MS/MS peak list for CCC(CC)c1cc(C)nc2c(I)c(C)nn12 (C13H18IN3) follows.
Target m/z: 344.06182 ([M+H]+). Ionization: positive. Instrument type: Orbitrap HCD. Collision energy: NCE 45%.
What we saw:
- 147.09131 : 20
- 161.10719 : 22
- 171.09148 : 25
- 185.10707 : 21
- 188.11787 : 89
- 200.13052 : 100
- 202.13351 : 76
- 216.14946 : 19
- 223.96767 : 17
- 299.99927 : 83
- 344.06146 : 70
